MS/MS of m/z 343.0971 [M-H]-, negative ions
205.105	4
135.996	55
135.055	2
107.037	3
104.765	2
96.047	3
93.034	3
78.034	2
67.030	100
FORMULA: C17H17ClN4O2
FRAGMENTS: 135.996 C7H3ClN-; 96.047 C5H6NO-; 67.030 C3H3N2-
SMILES: N#Cc1ccc(C(=O)NC2CC(Cn3ccnc3)CC2O)cc1Cl
INSTRUMENT: Bruker timsTOF Pro 2
COLLISION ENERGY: 60 eV
CCS: 184.6
